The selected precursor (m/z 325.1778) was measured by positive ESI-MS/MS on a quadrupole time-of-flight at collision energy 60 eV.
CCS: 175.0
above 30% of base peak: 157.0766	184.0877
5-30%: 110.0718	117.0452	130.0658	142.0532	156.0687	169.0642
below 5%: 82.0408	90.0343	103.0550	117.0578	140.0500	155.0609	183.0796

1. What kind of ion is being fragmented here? [M+H]+
2. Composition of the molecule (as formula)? C17H20N6O
3. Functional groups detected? methoxy, aniline nitrogen, nitrile, pyridine, pyrrolidine
4. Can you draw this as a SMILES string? COC1CC(c2nnc3n2CCC3)N(c2ccc(C)c(C#N)n2)C1
